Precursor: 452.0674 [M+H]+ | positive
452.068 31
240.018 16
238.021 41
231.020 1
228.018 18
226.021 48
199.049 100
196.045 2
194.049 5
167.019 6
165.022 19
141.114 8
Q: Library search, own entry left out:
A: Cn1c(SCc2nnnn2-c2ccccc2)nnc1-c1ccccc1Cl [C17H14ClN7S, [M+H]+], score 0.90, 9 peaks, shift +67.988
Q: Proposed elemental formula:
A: C18H13ClF3N7S
Q: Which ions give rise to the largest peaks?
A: 194.049 C9H9ClN3+
Q: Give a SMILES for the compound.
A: Cn1c(SCc2nnnn2-c2ccc(C(F)(F)F)cc2)nnc1-c1ccccc1Cl
Q: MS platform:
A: Bruker timsTOF Pro 2
Q: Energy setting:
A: 20 eV
Q: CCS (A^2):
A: 205.8
